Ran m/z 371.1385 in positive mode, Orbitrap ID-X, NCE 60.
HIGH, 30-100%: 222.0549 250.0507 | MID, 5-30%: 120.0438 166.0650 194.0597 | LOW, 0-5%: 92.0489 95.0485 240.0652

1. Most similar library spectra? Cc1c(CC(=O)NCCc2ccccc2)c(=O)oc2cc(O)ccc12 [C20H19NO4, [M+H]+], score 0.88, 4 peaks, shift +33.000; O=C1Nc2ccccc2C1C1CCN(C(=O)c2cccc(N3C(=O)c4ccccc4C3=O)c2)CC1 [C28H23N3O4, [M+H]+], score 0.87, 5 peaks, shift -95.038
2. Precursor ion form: [M+H-H2O]+
3. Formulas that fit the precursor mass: C15H30ClFN2O2S2 (-0.9 ppm), C23H20N2O4 (-1.3 ppm), C16H17FN8O3 (+2.6 ppm); 65 CHNOPSFCl formulas within 5 ppm
4. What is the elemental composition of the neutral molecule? C23H20N2O4
5. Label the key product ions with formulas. 250.0507 C15H8NO3+, 222.0549 C14H8NO2+, 120.0438 C7H6NO+
6. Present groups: carboxylic acid, amide, benzene ring
7. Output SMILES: CCN(C(=O)c1cccc(NC(=O)c2ccccc2C(=O)O)c1)c1ccccc1
8. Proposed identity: 2-({3-[(ETHYLANILINO)CARBONYL]ANILINO}CARBONYL)-BENZOIC ACID
